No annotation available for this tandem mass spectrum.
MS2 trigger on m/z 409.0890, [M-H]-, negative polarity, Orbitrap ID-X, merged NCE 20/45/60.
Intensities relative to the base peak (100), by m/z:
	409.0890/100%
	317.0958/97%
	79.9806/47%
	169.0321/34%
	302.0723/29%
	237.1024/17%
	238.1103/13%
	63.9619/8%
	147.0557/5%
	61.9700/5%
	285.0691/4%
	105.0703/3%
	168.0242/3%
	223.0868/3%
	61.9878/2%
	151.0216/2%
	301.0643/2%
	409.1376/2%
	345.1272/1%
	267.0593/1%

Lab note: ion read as [M-H]-, so M = 409.0890 + 1.0073 = 410.0963 Da.
We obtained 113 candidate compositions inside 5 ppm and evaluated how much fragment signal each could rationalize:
C13H23ClN6O3S2 +0.3 ppm, 99%
C19H15FN6O2S +0.4 ppm, 99%
C18H22N2O5S2 -1.8 ppm, 100%
Coverage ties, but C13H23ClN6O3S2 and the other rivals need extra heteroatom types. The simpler C18H22N2O5S2 is right (-1.8 ppm; RDBE 9).
Given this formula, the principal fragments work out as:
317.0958 C16H17N2O3S-, loss of C2H4O2S
302.0723 C15H14N2O3S-, loss of C3H7O2S
285.0691 C15H13N2O2S-, loss of C3H8O3S
169.0321 C8H9O2S-, loss of C10H12N2O3S
147.0557 C8H7N2O-, loss of C10H14O4S2
105.0703 C8H9-, loss of C10H12N2O5S2
79.9806 H2NO2S-, loss of C18H19NO3S
63.9619 O2S-, loss of C18H21N2O3S
61.9700 NOS-, loss of C18H21NO4S
Which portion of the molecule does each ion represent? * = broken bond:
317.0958 *CN(*)c1ccc(OC)c(NS(=O)(=O)c2ccc(C)cc2C)c1
302.0723 *N(*)c1ccc(OC)c(NS(=O)(=O)c2ccc(C)cc2C)c1
169.0321 *S(=O)(=O)c1ccc(C)cc1C
105.0703 *c1ccc(C)cc1C
Output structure COc1ccc(N2CCCS2(=O)=O)cc1NS(=O)(=O)c1ccc(C)cc1C, formula C18H22N2O5S2.
